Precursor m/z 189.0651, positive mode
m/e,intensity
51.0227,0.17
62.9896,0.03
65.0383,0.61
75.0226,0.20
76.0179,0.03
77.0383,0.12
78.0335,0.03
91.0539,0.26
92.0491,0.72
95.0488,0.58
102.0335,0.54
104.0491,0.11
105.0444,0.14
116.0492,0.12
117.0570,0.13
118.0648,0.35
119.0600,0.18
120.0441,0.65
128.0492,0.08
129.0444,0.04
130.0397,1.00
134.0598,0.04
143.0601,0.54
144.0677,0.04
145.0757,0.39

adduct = [M+H]+
candidate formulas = C5H9ClN6 (+0.5 ppm), C5H8F4N2O (+2.9 ppm), C10H8N2O2 (-4.0 ppm); 4 CHNOPSFCl formulas within 5 ppm
formula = C10H8N2O2
fragments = 145.0757 C9H9N2+; 143.0601 C9H7N2+; 77.0383 C6H5+
smiles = c1(C)nc2ccccc2nc1C(=O)O
name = 3-methylquinoxaline-2-carboxylic acid
instrument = Orbitrap ID-X
collision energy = NCE 60
